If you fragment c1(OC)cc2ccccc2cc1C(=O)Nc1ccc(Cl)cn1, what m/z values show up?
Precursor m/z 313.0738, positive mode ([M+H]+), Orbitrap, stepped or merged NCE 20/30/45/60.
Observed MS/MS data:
<5%: 142.0410 130.0050 131.0490 157.0644
5-30%: 158.0600 155.0600 295.0638 129.0695 130.0651 145.0645 188.0466
>30%: 185.0597 313.0740 138.9944
